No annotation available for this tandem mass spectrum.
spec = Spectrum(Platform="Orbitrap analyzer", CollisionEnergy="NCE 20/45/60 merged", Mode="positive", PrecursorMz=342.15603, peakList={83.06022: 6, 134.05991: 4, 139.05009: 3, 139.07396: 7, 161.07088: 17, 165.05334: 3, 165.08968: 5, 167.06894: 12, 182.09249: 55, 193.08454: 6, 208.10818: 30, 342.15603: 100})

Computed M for [M+H]+: 342.15603 - 1.0073 = 341.1488
22 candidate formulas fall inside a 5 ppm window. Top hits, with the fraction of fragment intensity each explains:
C17H19N5O3 -0.1 ppm, 100%
C12H20ClN9O +2.4 ppm, 100%
C11H20N9O2P +2.9 ppm, 100%
C14H20FN5O4 -3.5 ppm, 100%
Equal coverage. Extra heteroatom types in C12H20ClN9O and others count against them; C17H19N5O3 stands (-0.1 ppm, RDBE 11).
Explaining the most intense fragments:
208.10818 C10H14N3O2+, loss of C7H6N2O
193.08454 C9H11N3O2+, loss of C8H9N2O
182.09249 C8H12N3O2+, loss of C9H8N2O
167.06894 C7H9N3O2+, loss of C10H11N2O
165.08968 C8H11N3O+, loss of C9H9N2O2
161.07088 C9H9N2O+, loss of C8H11N3O2
139.07396 C6H9N3O+, loss of C11H11N2O2
139.05009 C6H7N2O2+, loss of C11H13N3O
83.06022 C4H7N2+, loss of C13H13N3O3
Candidate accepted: COc1cc(OC)nc(N2CCN(c3nc4ccccc4o3)CC2)n1, C17H19N5O3.
